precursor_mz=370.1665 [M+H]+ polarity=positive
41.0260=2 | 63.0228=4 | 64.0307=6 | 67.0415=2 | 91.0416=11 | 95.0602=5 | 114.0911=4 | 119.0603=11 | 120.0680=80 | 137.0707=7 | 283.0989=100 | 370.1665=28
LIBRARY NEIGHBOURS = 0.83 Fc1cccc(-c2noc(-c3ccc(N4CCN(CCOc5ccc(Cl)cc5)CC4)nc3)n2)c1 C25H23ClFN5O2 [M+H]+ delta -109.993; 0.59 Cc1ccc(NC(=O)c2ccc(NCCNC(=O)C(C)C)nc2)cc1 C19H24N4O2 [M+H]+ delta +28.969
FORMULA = C19H20FN5O2
FRAGMENTS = 283.0989 C15H12FN4O+; 119.0603 C7H7N2+; 114.0911 C6H12NO+; 95.0602 C5H7N2+; 63.0228 C5H3+
RDBE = 12
SMILES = Fc1ccc(-c2noc(-c3ccc(NCCN4CCOCC4)nc3)n2)cc1
NAME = 5-[3-(4-FLUOROPHENYL)-1,2,4-OXADIAZOL-5-YL]-N-[2-(MORPHOLIN-4-YL)ETHYL]PYRIDIN-2-AMINE
INSTRUMENT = Orbitrap ID-X, MSn scans merged into one pseudo-MS2
COLLISION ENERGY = stepped or merged NCE 20/30/40/60
